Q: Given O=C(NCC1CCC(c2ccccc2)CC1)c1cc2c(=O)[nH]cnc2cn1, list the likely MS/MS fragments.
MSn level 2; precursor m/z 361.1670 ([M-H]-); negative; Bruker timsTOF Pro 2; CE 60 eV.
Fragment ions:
tall (over 30%) | 145.0283 / 146.0360 [C7H4N3O-] / 201.0420 [C9H5N4O2-]
medium (5 to 30%) | 103.0302 / 118.0409 [C6H4N3-] / 119.0251 / 159.0444
short (up to 5%) | 90.0227 / 171.0310 [C8H3N4O-] / 173.0470 [C8H5N4O-] / 229.0734 [C11H9N4O2-]
